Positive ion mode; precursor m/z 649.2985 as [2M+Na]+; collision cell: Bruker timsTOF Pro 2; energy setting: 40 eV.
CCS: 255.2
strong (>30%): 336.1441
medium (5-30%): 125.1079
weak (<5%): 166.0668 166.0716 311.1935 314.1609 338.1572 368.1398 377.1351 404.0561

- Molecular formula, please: C16H19N5O2
- Product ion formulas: 336.1441 C16H19N5NaO2+
- double_bond_equivalents: 10
- Write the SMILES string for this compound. COc1ccc(-c2nnc(CNCCn3cc(C)cn3)o2)cc1
